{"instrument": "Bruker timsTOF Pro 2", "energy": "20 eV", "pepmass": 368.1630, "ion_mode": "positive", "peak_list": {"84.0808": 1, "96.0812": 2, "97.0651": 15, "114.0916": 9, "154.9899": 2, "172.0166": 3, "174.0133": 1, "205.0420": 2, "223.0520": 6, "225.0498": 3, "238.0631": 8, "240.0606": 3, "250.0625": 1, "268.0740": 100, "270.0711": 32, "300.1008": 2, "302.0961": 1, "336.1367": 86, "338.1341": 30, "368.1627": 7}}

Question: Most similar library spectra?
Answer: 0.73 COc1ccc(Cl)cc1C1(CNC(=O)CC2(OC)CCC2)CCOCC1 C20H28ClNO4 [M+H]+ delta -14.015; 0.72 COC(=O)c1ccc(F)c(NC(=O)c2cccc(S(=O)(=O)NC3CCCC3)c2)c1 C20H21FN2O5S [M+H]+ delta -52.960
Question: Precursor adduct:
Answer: [M+H]+
Question: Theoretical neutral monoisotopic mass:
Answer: 367.1550
Question: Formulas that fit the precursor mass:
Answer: C19H26ClNO4 (+1.9 ppm), C25H21NO2 (-4.1 ppm), C22H22FNO3 (-7.2 ppm); 72 CHNOPSFCl formulas within 10 ppm
Question: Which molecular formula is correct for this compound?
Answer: C19H26ClNO4
Question: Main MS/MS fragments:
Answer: 336.1367 C18H23ClNO3+, 268.0740 C13H15ClNO3+, 97.0651 C6H9O+
Question: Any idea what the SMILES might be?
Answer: COC1(CNC(=O)c2cc(Cl)ccc2OC2CCCC2)CCOCC1
